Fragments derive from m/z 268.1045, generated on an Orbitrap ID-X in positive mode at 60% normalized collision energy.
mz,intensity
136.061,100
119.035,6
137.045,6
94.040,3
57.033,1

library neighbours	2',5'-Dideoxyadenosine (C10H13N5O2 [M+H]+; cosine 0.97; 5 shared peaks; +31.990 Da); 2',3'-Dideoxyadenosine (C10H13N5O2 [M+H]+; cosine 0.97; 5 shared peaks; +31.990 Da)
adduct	[M+H]+
formula	C10H13N5O4
fragments	136.061 C5H6N5+, 119.035 C5H3N4+
class	Nucleosides, nucleotides, and analogues / Purine nucleosides
np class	Carbohydrates / Nucleosides
smiles	Nc1ncnc2c1ncn2C1OC(CO)C(O)C1O
reported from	Crocus sativus, Ophiocordyceps sinensis, Panax ginseng, Isatis tinctoria, among others
